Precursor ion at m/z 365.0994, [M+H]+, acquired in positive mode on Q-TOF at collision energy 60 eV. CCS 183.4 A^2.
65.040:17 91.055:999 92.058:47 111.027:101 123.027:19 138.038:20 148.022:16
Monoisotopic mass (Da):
364.0915
Empirical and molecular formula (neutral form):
C17H20N2O3S2
Major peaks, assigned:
111.027 C6H7S+; 91.055 C7H7+
Which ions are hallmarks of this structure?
91.055 = benzyl/tropylium
Please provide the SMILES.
C1CN(C(=O)CCNS(=O)(=O)Cc2ccccc2)Cc2ccsc21
